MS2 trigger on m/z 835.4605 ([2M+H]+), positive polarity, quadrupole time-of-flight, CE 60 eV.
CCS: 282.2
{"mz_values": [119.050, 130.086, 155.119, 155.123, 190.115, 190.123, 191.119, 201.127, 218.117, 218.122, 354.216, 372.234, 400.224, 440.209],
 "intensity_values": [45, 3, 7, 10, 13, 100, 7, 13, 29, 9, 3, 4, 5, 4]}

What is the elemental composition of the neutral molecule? C22H31N3O5. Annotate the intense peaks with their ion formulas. 400.224 C22H30N3O4+, 354.216 C21H28N3O2+, 218.117 C13H16NO2+, 191.119 C11H15N2O+, 190.123 C12H16NO+, 155.119 C8H15N2O+, 130.086 C6H12NO2+, 119.050 C8H7O+. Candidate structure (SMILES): c1cc(C)ccc1C(=O)NC(C(=O)NC1CCN(C(C(=O)O)C(C)C)C1=O)C(C)C.
